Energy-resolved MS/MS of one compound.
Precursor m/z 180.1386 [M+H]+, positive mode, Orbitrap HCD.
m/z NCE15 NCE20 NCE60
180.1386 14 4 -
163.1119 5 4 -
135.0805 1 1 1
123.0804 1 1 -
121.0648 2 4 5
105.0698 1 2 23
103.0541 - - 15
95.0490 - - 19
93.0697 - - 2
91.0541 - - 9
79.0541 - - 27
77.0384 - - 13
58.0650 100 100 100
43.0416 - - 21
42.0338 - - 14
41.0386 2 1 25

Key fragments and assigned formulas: 105.0698 C8H9+; 103.0541 C8H7+; 79.0541 C6H7+; 77.0384 C6H5+; 58.0650 C3H8N+; 43.0416 C2H5N+; 42.0338 C2H4N+; 41.0386 C3H5+. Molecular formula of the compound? C11H17NO. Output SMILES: Cc1cccc(C)c1OCC(C)N. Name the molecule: Mexiletine.
